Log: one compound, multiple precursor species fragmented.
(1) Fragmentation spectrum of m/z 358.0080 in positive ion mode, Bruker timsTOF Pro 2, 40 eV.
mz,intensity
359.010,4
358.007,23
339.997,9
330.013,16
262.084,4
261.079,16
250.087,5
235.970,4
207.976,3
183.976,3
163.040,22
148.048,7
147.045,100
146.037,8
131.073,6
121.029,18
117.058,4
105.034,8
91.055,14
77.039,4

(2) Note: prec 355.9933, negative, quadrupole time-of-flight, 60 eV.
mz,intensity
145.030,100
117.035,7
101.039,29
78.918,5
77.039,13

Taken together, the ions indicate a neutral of 357.0007 from 358.0080 as [M+H]+, 357.0006 from 355.9933 as [M-H]-.
{"formula": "C17H12BrNO3", "fragments": "from the [M+H]+ precursor, 339.997 C17H11BrNO2+, 330.013 C16H13BrNO2+, 261.079 C17H11NO2+, 147.045 C9H7O2+, 91.055 C7H7+", "smiles": "Cc1cc(Br)ccc1NC(=O)c1cc(=O)c2ccccc2o1"}
